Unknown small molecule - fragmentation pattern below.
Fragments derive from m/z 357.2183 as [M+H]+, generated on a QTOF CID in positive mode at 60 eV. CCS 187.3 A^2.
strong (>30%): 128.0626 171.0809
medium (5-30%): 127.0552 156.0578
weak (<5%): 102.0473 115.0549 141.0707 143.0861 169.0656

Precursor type [M+H]+; M(neutral) = 357.2183 - 1.0073 = 356.2110 Da.
Taking C21H28N2O3 from the 42 candidates at 10 ppm (+2.9 ppm error, RDBE 9).
What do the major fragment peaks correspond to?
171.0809 C12H11O+, loss of C9H18N2O2
156.0578 C11H8O+, loss of C10H21N2O2
143.0861 C11H11+, loss of C10H18N2O3
141.0707 C11H9+, loss of C10H20N2O3
128.0626 C10H8+, loss of C11H21N2O3
127.0552 C10H7+, loss of C11H22N2O3
Cleavage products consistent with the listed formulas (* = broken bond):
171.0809 *Cc1ccc(OC)c2ccccc12
156.0578 *c1ccc(OC)c2ccccc12
143.0861 *Cc1ccc(*)c2ccccc12
141.0707 *Cc1ccc(*)c2ccccc12
Which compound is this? 2-{3-hydroxy-1-[(4-methoxynaphthalen-1-yl)methyl]piperidin-3-yl}-N,N-dimethylacetamide, C21H28N2O3, SMILES COc1ccc(CN2CCCC(O)(CC(=O)N(C)C)C2)c2ccccc12.
